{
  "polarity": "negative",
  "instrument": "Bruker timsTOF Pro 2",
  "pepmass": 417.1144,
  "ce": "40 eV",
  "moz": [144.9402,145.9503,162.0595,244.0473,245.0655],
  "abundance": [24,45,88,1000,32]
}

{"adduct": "[M+HCOO]-", "precursor_ion": "C17H25N2O6S2-", "formula": "C16H24N2O4S2", "smiles": "CC1CCN(S(=O)(=O)c2ccc(C(=O)NCC3(C)COC3)s2)CC1"}
